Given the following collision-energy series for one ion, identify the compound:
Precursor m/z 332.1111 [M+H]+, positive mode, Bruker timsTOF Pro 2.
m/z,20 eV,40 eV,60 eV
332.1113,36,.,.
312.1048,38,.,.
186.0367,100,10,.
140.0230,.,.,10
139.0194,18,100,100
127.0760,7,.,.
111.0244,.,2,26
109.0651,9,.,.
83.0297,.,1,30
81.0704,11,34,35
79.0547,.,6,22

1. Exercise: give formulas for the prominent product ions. 312.1048 C15H16F2NO4+; 139.0194 C7H4FO2+; 111.0244 C6H4FO+; 83.0297 C5H4F+; 81.0704 C6H9+; 79.0547 C6H7+
2. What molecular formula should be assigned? C15H16F3NO4
3. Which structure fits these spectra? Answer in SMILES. C1CC(NC(=O)c2ccc(F)cc2OC(F)F)CCC1C(=O)O
4. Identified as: 4-[2-(difluoromethoxy)-4-fluorobenzamido]cyclohexane-1-carboxylic acid
